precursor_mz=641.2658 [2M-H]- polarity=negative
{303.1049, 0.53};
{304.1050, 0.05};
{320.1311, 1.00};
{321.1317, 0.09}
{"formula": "C13H19N7OS", "smiles": "C1CCN(C(=O)c2csc(CCN)n2)CC1Cc1nnn[nH]1", "instrument": "Bruker timsTOF Pro 2", "collision_energy": "stepped 20/40/60 eV", "ccs": "236.1"}
